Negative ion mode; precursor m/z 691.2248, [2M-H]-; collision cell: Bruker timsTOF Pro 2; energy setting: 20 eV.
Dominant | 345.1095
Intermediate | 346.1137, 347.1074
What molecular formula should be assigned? C15H20F2N2O3S.
